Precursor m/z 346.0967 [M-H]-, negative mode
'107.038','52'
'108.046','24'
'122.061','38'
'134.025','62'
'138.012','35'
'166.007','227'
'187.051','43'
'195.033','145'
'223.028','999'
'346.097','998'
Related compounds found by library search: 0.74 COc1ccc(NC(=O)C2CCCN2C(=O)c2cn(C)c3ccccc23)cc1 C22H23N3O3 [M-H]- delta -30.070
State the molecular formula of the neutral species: C17H18ClN3O3
Elucidated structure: CNC(=O)c1ccc(Cl)c(NCC(=O)Nc2ccccc2OC)c1
MS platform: Bruker timsTOF Pro 2
Which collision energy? 20 eV
CCS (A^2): 177.8
